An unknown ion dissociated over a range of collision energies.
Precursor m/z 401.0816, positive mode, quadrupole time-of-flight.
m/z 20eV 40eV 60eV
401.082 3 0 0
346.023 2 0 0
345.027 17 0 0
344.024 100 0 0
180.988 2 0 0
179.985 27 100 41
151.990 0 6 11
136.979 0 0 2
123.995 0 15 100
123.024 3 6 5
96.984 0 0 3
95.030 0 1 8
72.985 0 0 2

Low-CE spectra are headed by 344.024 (C16H8ClFN3O3+); high-CE spectra are headed by 123.995 (C6H3ClN+).
What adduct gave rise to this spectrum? [M+H]+. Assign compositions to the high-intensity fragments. 344.024 C16H8ClFN3O3+; 151.990 C7H3ClNO+; 123.995 C6H3ClN+. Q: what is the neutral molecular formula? C19H14ClFN4O3. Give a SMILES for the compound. C(=O)(Nc1ccc(Cl)c(C(=O)NC2CC2)c1)c1noc(-c2cccc(F)c2)n1.
